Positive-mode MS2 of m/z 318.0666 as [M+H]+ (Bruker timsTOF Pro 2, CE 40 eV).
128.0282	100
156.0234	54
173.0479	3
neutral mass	317.0583
formula	C13H11N5O3S
smiles	Cn1cnnc1SCc1nc(-c2ccc3c(c2)OCO3)no1
